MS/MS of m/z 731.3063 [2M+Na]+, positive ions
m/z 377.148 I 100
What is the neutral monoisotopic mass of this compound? 354.1580
Empirical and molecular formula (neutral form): C20H22N2O4
Major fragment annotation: 377.148 C20H22N2NaO4+
Instrument: Bruker timsTOF Pro 2
Collision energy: 20/40/60 eV combined
Collision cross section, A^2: 268.6
